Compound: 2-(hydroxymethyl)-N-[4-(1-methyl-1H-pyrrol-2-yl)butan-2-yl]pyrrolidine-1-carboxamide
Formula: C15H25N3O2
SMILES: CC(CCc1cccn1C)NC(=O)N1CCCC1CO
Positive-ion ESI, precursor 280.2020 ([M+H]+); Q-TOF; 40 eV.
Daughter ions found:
136.113:8 128.071:6 122.097:6 102.092:83 94.066:100 85.065:19 84.081:43 67.055:8
